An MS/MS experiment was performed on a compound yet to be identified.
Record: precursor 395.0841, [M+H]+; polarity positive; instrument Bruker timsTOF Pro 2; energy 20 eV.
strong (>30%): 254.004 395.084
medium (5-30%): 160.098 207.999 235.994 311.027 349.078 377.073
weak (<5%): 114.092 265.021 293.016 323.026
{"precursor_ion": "C18H20ClN2O4S+", "formula": "C18H19ClN2O4S", "smiles": "O=C(O)CN(C(=O)Cc1csc(-c2ccccc2Cl)n1)C1CCOCC1"}
